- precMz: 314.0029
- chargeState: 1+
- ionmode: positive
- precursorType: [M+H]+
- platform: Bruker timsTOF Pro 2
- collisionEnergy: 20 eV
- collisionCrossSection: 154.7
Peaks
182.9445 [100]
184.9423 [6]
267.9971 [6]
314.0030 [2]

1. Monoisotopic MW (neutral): 312.9950
2. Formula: C12H12BrNO4
3. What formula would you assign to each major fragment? 267.9971 C11H11BrNO2+, 182.9445 C7H4BrO+
4. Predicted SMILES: O=C(O)C1COCCN1C(=O)c1ccccc1Br
